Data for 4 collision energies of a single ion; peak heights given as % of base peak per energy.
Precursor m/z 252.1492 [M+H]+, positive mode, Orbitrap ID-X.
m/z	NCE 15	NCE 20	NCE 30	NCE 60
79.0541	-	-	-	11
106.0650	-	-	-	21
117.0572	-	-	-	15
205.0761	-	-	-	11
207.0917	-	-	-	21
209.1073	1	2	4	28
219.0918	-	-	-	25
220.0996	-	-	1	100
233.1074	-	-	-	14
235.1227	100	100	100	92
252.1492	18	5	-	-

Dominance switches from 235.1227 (C16H15N2+) to 220.0996 (C15H12N2+) across the collision energy range.
Molecular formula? C16H17N3
Give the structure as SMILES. CC(N)c1nc2cccc(C)c2n1-c1ccccc1
Identity: (R)-1-(7-METHYL-1-PHENYL-1H-BENZO[D]IMIDAZOL-2-YL)ETHANAMINE
